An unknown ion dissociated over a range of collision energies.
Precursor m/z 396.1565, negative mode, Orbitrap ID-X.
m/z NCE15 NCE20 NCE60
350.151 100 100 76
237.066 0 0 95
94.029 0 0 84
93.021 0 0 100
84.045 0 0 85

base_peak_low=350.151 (C20H20N3O3-); base_peak_high=93.021 (C5H3NO-)
1. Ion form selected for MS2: [M+HCOO]-
2. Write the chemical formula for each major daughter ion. 350.151 C20H20N3O3-, 237.066 C14H9N2O2-, 94.029 C5H4NO-, 93.021 C5H3NO-, 84.045 C4H6NO-
3. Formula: C20H21N3O3
4. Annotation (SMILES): O=C1CCCN1CCC1CN(C(=O)c2cc[nH]c(=O)c2)c2ccccc21
